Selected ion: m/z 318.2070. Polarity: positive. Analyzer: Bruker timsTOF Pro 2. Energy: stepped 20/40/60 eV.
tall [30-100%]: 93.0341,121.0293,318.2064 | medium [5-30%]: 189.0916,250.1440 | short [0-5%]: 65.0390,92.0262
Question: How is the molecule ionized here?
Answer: [M+H]+
Question: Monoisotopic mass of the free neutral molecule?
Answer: 317.1991
Question: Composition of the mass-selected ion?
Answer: C19H28NO3+
Question: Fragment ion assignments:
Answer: 189.0916 C12H13O2+; 121.0293 C7H5O2+; 93.0341 C6H5O+
Question: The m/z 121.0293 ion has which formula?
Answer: C7H5O2+
Question: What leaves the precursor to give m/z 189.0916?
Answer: C7H15NO
Question: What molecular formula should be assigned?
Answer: C19H27NO3
Question: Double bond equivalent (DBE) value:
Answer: 7
Question: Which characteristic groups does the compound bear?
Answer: amide, methoxy, benzene ring, piperidine, prenyl
Question: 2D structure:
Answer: c1cc(OCC=C(C)C)cc(C(=O)N2CCC(COC)CC2)c1
